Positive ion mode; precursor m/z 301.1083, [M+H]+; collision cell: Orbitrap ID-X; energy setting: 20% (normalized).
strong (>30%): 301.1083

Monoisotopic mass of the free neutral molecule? 300.1011
Molecular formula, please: C18H12N4O
